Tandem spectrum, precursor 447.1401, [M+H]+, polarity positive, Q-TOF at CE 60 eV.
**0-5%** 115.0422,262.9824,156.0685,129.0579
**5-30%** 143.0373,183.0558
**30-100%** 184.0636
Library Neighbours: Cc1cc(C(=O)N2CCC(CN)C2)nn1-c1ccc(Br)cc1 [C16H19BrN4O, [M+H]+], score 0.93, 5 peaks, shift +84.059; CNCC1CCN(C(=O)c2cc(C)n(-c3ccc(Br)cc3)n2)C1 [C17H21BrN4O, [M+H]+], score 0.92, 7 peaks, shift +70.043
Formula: C21H27BrN4O2
Fragments: 184.0636 C11H8N2O+, 183.0558 C11H7N2O+
Name: 2-{1-[1-(4-bromophenyl)-5-methyl-1H-pyrazole-3-carbonyl]piperidin-3-yl}oxan-4-amine
Smiles: Cc1cc(C(=O)N2CCCC(C3CC(N)CCO3)C2)nn1-c1ccc(Br)cc1
